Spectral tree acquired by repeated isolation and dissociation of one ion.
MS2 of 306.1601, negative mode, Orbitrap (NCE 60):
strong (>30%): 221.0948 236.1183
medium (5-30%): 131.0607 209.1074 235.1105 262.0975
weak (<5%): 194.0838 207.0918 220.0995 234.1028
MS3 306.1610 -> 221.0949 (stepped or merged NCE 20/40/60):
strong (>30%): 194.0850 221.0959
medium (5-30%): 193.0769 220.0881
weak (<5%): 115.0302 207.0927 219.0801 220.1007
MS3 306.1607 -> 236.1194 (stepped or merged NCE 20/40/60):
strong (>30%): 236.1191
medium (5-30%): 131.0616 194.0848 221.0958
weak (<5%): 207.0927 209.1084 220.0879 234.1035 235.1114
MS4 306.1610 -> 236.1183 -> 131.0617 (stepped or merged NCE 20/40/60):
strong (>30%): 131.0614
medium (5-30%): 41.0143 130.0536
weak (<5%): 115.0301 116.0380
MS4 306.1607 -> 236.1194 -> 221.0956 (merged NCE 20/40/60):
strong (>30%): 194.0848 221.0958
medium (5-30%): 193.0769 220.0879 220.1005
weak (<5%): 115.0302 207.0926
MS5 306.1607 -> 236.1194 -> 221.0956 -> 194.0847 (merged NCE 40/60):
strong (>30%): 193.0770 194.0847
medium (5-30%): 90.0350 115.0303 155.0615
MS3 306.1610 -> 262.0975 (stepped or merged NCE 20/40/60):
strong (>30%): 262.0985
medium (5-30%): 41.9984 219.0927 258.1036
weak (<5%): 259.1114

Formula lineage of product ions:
C19H20N3O- -(C5H9O)-> C14H11N3-
C19H20N3O- -(C4H6O)-> C15H14N3- -(C7H7N)-> C8H7N2-
C19H20N3O- -(C4H6O)-> C15H14N3- -(CH3)-> C14H11N3- -(CHN)-> C13H10N2-
C19H20N3O- -(C3H8)-> C16H12N3O-
What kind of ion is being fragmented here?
[M-H]-
Elemental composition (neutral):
C19H21N3O
Q: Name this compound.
N-[2-METHYL-5-(6-METHYL-1H-1,3-BENZODIAZOL-2-YL)PHENYL]BUTANAMIDE
Predicted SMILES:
c1c(-c2nc3ccc(C)cc3[nH]2)ccc(C)c1NC(=O)CCC
